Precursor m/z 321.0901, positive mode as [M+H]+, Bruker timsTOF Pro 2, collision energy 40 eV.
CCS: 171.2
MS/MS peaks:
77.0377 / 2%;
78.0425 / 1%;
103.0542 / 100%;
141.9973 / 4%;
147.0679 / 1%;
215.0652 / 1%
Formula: C15H16N2O4S
Diagnostic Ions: 77.0377 = phenyl
Smiles: COC(C)(C(=O)NCc1nc(C(=O)O)cs1)c1ccccc1
